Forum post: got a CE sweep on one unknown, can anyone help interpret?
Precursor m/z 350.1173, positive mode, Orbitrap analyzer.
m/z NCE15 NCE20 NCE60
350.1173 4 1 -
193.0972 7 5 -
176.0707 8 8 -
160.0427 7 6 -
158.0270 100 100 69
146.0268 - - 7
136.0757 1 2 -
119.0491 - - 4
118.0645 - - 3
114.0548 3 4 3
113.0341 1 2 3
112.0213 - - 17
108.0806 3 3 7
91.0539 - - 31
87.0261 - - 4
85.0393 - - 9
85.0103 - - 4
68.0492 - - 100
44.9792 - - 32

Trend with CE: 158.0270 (C6H8NO2S+) dominant early, 68.0492 (C4H6N+) dominant late.
ADDUCT: [M+H]+
FRAGMENTS: 158.0270 C6H8NO2S+; 112.0213 C5H6NS+; 91.0539 C7H7+; 68.0492 C4H6N+; 44.9792 CHS+
FORMULA: C16H19N3O4S
CLASS: Amino acids, peptides, and analogues
SMILES: CC1=C(C(=O)O)N2C(=O)C(NC(=O)C(N)C3=CCC=CC3)C2SC1
NAME: cephradine
